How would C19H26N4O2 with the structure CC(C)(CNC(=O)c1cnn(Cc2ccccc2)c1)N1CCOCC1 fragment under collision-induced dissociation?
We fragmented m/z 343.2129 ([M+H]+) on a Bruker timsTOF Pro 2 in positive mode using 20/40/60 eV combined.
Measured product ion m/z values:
|No.|m/z|abundance|
|-----|-----|-----|
|1|88.076|6|
|2|91.055|100|
|3|185.071|71|
|4|256.145|48|
|5|343.213|43|
Collision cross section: 189.5
